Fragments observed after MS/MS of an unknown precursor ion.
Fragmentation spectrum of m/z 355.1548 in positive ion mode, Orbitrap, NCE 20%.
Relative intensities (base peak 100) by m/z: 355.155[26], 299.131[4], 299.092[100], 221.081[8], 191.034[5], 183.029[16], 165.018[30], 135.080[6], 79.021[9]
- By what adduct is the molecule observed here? [M+H]+
- What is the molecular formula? C21H22O5
- Compound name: 5,7-dihydroxy-2-(4-methoxyphenyl)-6-(3-methylbut-2-enyl)-2,3-dihydrochromen-4-one
- In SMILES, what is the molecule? COc1ccc(C2CC(=O)c3c(cc(O)c(CC=C(C)C)c3O)O2)cc1
